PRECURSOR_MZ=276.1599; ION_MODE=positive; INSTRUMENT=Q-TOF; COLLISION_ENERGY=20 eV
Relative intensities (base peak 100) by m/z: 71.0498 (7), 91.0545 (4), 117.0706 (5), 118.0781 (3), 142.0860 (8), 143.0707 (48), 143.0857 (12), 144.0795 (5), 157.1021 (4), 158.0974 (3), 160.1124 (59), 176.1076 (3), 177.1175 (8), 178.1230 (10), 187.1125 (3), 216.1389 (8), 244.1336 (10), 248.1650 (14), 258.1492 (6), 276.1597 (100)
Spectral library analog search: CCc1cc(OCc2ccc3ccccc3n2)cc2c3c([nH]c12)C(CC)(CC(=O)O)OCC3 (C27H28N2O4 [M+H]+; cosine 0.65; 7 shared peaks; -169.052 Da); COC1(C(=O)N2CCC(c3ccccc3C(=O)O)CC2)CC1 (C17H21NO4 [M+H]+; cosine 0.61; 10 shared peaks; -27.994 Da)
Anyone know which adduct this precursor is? [M+H]+
Composition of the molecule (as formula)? C16H21NO3
What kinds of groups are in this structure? amide; methoxy; benzene ring; morpholine
Top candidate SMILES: COC1(C(=O)N2CCOC(C)(c3ccccc3)C2)CC1
Name: 4-(1-methoxycyclopropanecarbonyl)-2-methyl-2-phenylmorpholine
